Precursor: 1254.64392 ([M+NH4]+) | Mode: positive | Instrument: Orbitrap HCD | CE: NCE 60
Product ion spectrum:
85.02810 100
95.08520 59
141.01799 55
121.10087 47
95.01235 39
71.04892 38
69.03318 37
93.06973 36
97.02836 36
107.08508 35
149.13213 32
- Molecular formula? C59H96O27
- SMILES: CC1OC(OC2C(OC3C(O)C(C(=O)O)OC(OC4CCC5(C)C(CCC6(C)C5CCC57OCC8(CCC(C)(C)CC85)C(O)CC67C)C4(C)C)C3OC3OC(CO)C(OC4OCC(O)C(O)C4O)C(O)C3O)OC(CO)C(O)C2O)C(O)C(O)C1O
- What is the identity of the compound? Primulic acid 2
